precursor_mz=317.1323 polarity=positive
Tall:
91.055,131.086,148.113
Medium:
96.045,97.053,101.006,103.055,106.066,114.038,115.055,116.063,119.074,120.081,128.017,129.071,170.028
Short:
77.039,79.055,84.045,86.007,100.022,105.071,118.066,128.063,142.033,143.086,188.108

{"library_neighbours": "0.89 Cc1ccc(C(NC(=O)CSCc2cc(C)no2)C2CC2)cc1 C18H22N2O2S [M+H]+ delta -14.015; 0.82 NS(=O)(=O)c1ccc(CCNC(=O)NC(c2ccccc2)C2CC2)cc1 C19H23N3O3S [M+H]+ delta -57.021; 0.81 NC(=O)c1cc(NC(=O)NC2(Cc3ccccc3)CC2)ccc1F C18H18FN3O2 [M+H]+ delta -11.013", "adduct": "[M+H]+", "candidate_formulas": "C17H20N2O2S (+1.5 ppm), C11H25ClN2O4S (+8.4 ppm), C14H24N2O2S2 (-9.2 ppm), C12H18F2N6S (-10.0 ppm); 52 CHNOPSFCl formulas within 10 ppm", "formula": "C17H20N2O2S", "precursor_ion": "C17H21N2O2S+", "smiles": "c1(C)cc(CSCC(=O)NCC2(c3ccccc3)CC2)on1", "instrument": "Bruker timsTOF Pro 2", "collision_energy": "40 eV", "ccs": "172.1"}
